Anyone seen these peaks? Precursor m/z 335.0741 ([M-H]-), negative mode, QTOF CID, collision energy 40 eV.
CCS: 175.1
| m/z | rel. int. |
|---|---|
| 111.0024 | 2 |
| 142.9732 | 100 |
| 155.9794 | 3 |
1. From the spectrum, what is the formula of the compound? C15H17ClN4OS
2. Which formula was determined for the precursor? C15H16ClN4OS-
3. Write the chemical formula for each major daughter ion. 155.9794 C7H5ClS-, 142.9732 C6H4ClS-
4. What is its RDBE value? 9
5. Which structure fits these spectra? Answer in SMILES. CC(Sc1ccc(Cl)cc1)C(=O)NCc1nnc2n1CCC2
6. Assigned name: 2-[(4-chlorophenyl)sulfanyl]-N-({5H,6H,7H-pyrrolo[2,1-c][1,2,4]triazol-3-yl}methyl)propanamide
